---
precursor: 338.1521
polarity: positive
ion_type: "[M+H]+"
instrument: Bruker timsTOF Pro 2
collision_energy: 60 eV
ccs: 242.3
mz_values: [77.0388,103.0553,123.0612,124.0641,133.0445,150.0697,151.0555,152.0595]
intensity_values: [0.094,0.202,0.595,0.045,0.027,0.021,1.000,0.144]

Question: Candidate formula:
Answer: C16H20FN3O4
Question: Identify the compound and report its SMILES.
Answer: N(CC(=O)NCCc1cc(F)cc2c1OCOC2)C(=O)NC1CC1
